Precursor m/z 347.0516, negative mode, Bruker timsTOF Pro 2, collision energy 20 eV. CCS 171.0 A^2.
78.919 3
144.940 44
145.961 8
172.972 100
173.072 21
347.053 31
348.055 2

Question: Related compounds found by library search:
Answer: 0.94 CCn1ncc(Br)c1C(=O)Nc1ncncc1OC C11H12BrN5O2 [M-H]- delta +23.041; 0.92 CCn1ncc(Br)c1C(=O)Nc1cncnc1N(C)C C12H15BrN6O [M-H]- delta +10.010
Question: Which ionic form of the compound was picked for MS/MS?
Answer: [M-H]-
Question: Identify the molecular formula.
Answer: C15H17BrN4O
Question: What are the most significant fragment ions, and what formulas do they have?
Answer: 173.072 C10H9N2O-, 172.972 C5H6BrN2-, 144.940 C3H2BrN2-, 78.919 Br-
Question: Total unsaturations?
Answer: 9
Question: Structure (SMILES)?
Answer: N(C(=O)c1c(Br)cnn1CC)C(c1cccnc1)C1CC1
Question: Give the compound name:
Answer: 4-bromo-N-[cyclopropyl(pyridin-3-yl)methyl]-1-ethyl-1H-pyrazole-5-carboxamide
